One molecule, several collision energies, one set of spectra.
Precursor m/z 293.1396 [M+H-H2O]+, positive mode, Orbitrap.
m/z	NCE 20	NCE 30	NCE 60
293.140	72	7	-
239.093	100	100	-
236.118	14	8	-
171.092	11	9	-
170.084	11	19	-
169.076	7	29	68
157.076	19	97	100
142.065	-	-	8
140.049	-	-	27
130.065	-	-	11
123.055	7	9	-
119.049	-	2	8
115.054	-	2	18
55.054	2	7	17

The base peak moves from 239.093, C13H11N4O+, at the lowest energy to 157.076, C10H9N2+, at the highest.
Determine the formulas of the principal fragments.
239.093 C13H11N4O+, 171.092 C11H11N2+, 170.084 C11H10N2+, 169.076 C11H9N2+, 157.076 C10H9N2+, 140.049 C10H6N+, 55.054 C4H7+
Elemental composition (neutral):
C17H18N4O2
Structure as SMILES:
OC(c1ccccc1)c1cnn(Cc2nc(CC3CC3)no2)c1
